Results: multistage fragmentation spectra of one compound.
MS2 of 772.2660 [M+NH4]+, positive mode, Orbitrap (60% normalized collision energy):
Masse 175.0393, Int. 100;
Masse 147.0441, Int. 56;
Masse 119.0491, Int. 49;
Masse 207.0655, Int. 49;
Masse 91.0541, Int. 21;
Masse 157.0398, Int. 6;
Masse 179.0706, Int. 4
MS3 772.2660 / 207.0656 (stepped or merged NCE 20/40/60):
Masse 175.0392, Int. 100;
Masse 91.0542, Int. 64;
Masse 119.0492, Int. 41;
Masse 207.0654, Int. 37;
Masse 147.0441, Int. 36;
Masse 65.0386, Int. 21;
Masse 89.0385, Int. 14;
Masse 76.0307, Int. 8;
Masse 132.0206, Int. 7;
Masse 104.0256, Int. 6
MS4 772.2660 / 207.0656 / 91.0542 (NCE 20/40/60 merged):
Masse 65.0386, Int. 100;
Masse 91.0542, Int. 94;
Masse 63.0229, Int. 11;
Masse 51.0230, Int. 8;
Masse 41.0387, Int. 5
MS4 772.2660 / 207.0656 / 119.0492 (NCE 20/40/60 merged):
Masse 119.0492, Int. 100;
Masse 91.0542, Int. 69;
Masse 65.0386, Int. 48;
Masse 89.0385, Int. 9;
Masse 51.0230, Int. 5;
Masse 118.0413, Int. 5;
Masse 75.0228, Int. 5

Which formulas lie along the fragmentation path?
C34H46NO19+, minus C23H35NO15 gives C11H11O4+, minus C4H4O4 gives C7H7+
C34H46NO19+, minus C23H35NO15 gives C11H11O4+, minus C3H4O3 gives C8H7O+
FORMULA	C34H42O19
NAME	3',6-Disinapoylsucrose
SMILES	OC1C(COC(=O)C=Cc2cc(OC)c(O)c(OC)c2)OC(OC2(CO)OC(CO)C(O)C2OC(=O)C=Cc2cc(OC)c(O)c(OC)c2)C(O)C1O
MAIN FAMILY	Polygalaceae
